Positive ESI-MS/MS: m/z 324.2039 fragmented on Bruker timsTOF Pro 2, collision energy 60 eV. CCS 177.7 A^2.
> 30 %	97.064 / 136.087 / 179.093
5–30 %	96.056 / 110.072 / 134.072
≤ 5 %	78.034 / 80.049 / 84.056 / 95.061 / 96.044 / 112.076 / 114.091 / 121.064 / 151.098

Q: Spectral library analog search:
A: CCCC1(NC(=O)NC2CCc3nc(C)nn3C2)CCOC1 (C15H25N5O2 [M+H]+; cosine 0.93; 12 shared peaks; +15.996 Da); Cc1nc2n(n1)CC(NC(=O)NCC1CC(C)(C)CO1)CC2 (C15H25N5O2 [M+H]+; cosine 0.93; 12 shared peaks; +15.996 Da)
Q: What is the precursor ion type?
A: [M+H]+
Q: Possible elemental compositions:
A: C13H30N3O4P (-2.4 ppm), C15H25N5O3 (+2.7 ppm), C13H27F2N5S (+3.4 ppm), C14H29NO7 (+6.9 ppm); 15 CHNOPSFCl formulas within 10 ppm
Q: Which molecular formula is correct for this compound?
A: C15H25N5O3
Q: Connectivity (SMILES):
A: COCC1(C)CN(C(=O)NC2CCc3nc(C)nn3C2)CCO1
Q: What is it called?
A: 2-(methoxymethyl)-2-methyl-N-{2-methyl-5H,6H,7H,8H-[1,2,4]triazolo[1,5-a]pyridin-6-yl}morpholine-4-carboxamide
